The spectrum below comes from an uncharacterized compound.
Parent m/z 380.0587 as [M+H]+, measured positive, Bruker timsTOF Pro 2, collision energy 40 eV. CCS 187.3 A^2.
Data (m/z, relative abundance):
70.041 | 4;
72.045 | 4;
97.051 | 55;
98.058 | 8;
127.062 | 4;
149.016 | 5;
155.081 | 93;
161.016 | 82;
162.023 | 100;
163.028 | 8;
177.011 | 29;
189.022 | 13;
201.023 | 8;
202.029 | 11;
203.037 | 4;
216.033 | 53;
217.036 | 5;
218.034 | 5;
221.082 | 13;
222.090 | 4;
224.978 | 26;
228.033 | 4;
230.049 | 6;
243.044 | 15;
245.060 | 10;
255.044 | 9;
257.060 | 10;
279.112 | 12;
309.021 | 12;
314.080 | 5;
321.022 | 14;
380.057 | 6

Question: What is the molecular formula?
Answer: C15H14ClN5O3S
Question: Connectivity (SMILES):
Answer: N(C)C(=O)Cn1cnc(NS(=O)(=O)c2ccc(Cl)c3ccccc23)n1
